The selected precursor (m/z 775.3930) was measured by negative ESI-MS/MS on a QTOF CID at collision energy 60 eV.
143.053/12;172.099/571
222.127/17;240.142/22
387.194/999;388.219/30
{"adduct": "[2M-H]-", "formula": "C21H28N2O5", "smiles": "COC(C(=O)O)C1CCN(C(=O)CC2c3ccccc3CCN2C(C)=O)CC1", "name": "2-{1-[2-(2-acetyl-1,2,3,4-tetrahydroisoquinolin-1-yl)acetyl]piperidin-4-yl}-2-methoxyacetic acid"}
